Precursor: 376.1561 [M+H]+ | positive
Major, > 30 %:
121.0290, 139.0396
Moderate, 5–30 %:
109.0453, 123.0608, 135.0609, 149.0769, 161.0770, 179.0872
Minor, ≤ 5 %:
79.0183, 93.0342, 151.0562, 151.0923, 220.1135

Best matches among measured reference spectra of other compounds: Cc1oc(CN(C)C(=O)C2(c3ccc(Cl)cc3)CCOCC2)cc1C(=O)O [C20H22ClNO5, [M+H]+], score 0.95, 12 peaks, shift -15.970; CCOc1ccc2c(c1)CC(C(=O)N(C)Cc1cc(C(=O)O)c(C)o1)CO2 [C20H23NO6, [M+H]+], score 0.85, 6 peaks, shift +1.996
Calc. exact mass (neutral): 375.1482
Assigned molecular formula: C20H22FNO5
Which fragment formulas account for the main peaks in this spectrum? 179.0872 C11H12FO+; 161.0770 C11H10F+; 151.0562 C9H8FO+; 149.0769 C10H10F+; 135.0609 C9H8F+; 123.0608 C8H8F+; 121.0290 C7H5O2+; 109.0453 C7H6F+
Substructure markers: 109.0453 = fluorobenzyl
Connectivity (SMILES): Cc1oc(CN(C)C(=O)C2(c3ccc(F)cc3)CCOCC2)cc1C(=O)O
Which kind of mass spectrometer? Bruker timsTOF Pro 2
Collision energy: 40 eV
CCS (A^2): 184.8
